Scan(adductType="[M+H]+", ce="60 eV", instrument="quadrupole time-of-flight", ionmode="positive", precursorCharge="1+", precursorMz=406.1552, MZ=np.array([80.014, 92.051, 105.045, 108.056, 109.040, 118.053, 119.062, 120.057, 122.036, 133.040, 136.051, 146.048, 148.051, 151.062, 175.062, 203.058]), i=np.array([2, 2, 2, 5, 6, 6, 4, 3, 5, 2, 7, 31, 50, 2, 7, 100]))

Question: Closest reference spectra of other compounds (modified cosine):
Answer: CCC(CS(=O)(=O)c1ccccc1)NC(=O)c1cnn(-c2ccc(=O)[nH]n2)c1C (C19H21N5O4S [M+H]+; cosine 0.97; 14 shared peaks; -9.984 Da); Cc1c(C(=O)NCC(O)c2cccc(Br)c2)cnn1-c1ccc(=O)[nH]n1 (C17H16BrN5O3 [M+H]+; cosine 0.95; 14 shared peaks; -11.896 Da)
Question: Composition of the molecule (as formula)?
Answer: C18H23N5O4S
Question: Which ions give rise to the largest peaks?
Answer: 203.058 C9H7N4O2+, 148.051 C7H6N3O+, 136.051 C6H6N3O+
Question: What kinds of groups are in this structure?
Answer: amide, sulfone, pyrazole
Question: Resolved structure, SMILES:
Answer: Cc1c(C(=O)N2CCS(=O)(=O)C3(CCCCC3)C2)cnn1-c1ccc(=O)[nH]n1
